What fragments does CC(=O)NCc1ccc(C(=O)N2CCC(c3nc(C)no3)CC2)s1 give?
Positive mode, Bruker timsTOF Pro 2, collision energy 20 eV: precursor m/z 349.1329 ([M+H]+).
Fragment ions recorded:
Tall (> 30 %): 182.028 / 290.096
Medium (5–30 %): 278.097 / 349.134
Short (≤ 5 %): 194.093 / 112.023
